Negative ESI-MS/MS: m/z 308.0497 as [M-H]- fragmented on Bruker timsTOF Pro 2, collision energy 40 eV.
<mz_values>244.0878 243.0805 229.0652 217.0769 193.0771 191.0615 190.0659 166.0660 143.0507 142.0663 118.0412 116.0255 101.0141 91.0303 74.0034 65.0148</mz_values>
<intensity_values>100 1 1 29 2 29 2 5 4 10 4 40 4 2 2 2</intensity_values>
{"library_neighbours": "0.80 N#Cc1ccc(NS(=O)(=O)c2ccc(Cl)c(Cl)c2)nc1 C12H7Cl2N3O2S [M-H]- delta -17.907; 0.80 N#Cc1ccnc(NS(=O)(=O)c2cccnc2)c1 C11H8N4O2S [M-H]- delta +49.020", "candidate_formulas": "C16H11N3O2S (-0.7 ppm), C7H18Cl2FN5OS (-7.6 ppm), C9H18Cl2FNO5 (+7.7 ppm); 68 CHNOPSFCl formulas within 10 ppm", "formula": "C16H11N3O2S", "fragments": "118.0412 C6H4N3-; 116.0255 C6H2N3-; 101.0141 C6HN2-", "rdbe": "13", "smiles": "N#Cc1cccnc1NS(=O)(=O)c1cccc2ccccc12", "name": "N-(3-cyanopyridin-2-yl)naphthalene-1-sulfonamide"}
